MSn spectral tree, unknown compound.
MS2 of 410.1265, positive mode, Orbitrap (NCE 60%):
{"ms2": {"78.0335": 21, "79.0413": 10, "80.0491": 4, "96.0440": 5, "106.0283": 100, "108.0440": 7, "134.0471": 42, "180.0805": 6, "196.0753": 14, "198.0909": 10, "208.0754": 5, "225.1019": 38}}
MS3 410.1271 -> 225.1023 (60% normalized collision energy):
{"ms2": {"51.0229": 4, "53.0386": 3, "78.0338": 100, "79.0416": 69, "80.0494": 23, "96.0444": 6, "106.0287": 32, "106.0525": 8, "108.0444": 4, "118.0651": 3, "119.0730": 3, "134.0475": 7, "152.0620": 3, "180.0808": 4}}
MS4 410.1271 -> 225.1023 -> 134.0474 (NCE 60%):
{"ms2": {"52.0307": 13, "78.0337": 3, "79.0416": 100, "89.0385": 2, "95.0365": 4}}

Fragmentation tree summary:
C22H21ClN3O3+ -(C8H8ClNO2)-> C14H13N2O+ -(C7H7)-> C7H6N2O+
1. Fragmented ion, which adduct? [M+H]+
2. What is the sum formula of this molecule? C22H20ClN3O3
3. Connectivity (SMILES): COc1ccc(NC(=O)C(Cc2ccccc2)NC(=O)c2cccnc2)cc1Cl
